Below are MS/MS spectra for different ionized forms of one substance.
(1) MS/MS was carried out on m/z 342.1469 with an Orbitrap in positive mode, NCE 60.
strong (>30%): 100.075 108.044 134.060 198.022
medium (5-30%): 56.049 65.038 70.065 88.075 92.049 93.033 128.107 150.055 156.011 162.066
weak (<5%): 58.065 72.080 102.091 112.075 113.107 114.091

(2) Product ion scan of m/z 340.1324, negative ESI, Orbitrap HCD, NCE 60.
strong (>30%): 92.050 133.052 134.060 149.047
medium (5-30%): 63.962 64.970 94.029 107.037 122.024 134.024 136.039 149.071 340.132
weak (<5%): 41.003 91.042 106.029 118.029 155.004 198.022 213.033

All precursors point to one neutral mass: 341.1396 from 342.1469 as [M+H]+, 341.1397 from 340.1324 as [M-H]-.
1. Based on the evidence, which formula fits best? C15H23N3O4S
2. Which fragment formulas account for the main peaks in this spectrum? from the [M-H]- precursor, 134.060 C8H8NO-, 133.052 C8H7NO-, 92.050 C6H6N-, 64.970 HO2S-, 63.962 O2S-
3. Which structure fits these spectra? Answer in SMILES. CC(=O)Nc1ccc(S(=O)(=O)NCCCN2CCOCC2)cc1
